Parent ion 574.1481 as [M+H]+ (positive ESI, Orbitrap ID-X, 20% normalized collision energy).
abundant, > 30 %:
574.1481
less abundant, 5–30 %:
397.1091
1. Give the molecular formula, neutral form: C25H22F3N7O4S
2. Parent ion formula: C25H23F3N7O4S+
3. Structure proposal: CN(c1ccc(NC(=O)Nc2ccc(OC(F)(F)F)cc2)cc1)c1ccnc(Nc2cccc(S(N)(=O)=O)c2)n1
